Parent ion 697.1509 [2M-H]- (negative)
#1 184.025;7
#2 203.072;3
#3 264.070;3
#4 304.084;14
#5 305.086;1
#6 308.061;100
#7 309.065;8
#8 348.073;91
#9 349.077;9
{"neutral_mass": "349.0796", "formula": "C14H17F2NO5S", "rdbe": "6", "smiles": "C(=O)(O)c1cc(COC)cc(S(=O)(=O)NC2(C)CC(F)(F)C2)c1", "instrument": "Bruker timsTOF Pro 2", "collision_energy": "40 eV", "ccs": "242.7"}
